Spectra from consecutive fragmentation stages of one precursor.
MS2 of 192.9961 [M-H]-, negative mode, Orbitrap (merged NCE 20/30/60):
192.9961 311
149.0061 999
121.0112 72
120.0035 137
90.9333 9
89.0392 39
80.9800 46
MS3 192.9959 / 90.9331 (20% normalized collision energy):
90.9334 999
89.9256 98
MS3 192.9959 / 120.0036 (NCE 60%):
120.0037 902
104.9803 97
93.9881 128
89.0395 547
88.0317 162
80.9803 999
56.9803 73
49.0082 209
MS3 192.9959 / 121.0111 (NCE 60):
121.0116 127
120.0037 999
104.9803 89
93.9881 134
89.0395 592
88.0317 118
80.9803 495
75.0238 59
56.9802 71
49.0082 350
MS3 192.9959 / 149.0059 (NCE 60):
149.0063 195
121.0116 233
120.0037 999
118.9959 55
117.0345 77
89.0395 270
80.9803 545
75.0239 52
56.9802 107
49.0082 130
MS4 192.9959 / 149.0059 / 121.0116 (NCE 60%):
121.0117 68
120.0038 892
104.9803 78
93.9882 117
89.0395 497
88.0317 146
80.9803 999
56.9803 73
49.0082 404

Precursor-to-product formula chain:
C9H5O3S-, minus C2HO3 gives C7H4S-
C9H5O3S-, minus C2O3 gives C7H5S-
C9H5O3S-, minus CO2 gives C8H5OS-, minus CO gives C7H5S-
formula	C9H6O3S
smiles	O=C(O)c1cc(O)c2ccsc2c1
